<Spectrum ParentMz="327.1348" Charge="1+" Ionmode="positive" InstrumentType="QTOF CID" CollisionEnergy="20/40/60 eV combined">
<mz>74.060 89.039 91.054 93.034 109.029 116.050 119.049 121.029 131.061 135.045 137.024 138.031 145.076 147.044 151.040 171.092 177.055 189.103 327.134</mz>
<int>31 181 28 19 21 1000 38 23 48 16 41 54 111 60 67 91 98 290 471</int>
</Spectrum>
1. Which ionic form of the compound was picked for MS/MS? [M+H]+
2. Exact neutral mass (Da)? 326.1267
3. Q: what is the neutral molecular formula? C18H18N2O4
4. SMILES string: c1cc(OCC(O)CNCc2cccc(C#N)c2)cc2c1OCO2
